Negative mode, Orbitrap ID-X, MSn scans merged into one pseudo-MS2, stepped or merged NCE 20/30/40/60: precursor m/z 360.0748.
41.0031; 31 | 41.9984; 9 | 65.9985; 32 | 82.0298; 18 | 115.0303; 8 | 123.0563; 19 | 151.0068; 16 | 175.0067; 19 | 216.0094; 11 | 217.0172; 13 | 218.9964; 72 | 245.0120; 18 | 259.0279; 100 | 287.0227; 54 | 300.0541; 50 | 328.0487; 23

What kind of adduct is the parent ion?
[M-H]-
Monoisotopic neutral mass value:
361.0829
Provide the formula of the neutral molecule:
C17H16ClN3O4
Label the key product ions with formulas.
328.0487 C16H11ClN3O3-; 300.0541 C15H11ClN3O2-; 218.9964 C10H4ClN2O2-; 175.0067 C9H4ClN2-; 41.0031 C2HO-
Fingerprint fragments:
41.9984 = cyanate
Candidate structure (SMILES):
COC(=O)c1c(NCc2c(C)noc2C)c2cccc(Cl)c2[nH]c1=O
